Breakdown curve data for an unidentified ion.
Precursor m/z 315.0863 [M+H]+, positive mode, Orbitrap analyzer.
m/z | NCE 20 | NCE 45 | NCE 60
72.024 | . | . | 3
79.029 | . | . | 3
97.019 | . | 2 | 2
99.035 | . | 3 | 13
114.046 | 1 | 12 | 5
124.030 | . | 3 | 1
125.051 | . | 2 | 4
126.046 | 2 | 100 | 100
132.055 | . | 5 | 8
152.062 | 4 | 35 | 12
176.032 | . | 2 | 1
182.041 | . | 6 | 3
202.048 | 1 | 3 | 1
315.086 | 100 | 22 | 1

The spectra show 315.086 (C13H11F4N4O+) as the strongest signal at low energy, with 126.046 (C5H5FN3+) taking its place at high energy.
Fragments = 152.062 C7H7FN3+; 126.046 C5H5FN3+; 114.046 C4H5FN3+; 99.035 C4H4FN2+
Formula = C13H10F4N4O
Smiles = Fc1cncnc1N1CC(Oc2ccnc(C(F)(F)F)c2)C1
